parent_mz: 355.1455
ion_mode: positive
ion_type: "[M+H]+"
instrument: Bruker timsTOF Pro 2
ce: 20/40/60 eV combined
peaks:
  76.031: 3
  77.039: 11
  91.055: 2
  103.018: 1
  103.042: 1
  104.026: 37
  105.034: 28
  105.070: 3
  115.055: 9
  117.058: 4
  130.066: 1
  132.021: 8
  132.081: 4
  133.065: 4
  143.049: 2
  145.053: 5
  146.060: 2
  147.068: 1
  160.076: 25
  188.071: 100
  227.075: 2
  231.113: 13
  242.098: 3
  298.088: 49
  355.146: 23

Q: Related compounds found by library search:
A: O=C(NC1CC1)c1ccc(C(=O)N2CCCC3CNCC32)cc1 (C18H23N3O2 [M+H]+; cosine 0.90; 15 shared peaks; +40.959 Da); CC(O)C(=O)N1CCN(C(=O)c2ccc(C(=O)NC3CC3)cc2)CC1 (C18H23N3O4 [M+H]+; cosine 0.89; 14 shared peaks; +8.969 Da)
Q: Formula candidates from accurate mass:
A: C20H19FN2O3 (+0.7 ppm), C18H21F3N2S (+1.3 ppm), C12H23FN4O5S (+2.6 ppm), C15H28ClFN2S2 (+4.5 ppm), C28H18 (-7.4 ppm); 75 CHNOPSFCl formulas within 10 ppm
Q: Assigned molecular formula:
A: C20H19FN2O3
Q: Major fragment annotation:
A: 298.088 C17H13FNO3+, 188.071 C11H10NO2+, 160.076 C10H10NO+, 105.034 C7H5O+, 104.026 C7H4O+
Q: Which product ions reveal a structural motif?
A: 105.034 = benzoyl; 77.039 = phenyl
Q: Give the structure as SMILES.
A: O=C(NC1CC1)c1ccc(C(=O)N2CCOc3ccc(F)cc3C2)cc1
Q: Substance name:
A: N-cyclopropyl-4-(7-fluoro-2,3,4,5-tetrahydro-1,4-benzoxazepine-4-carbonyl)benzamide
